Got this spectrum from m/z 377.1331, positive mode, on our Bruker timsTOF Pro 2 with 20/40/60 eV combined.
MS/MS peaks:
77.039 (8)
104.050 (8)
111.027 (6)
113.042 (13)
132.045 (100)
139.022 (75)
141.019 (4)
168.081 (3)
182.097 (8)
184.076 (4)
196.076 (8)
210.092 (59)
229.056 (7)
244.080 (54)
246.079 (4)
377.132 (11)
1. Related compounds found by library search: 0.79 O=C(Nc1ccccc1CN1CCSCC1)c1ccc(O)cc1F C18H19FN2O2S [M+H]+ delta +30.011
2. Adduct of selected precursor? [M+H]+
3. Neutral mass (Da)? 376.1245
4. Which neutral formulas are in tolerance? C19H19ClF2N4 (-2.1 ppm), C15H25F4O2PS (+2.5 ppm), C22H20N2O2S (+3.4 ppm), C19H16N6O3 (-6.8 ppm); 131 CHNOPSFCl formulas within 10 ppm
5. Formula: C22H20N2O2S
6. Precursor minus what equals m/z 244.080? C8H7NO
7. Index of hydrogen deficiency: 14
8. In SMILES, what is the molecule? Cc1cc(C(=O)Nc2ccccc2COc2ccc(CC#N)cc2)sc1C
9. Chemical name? N-(2-{[4-(cyanomethyl)phenoxy]methyl}phenyl)-4,5-dimethylthiophene-2-carboxamide
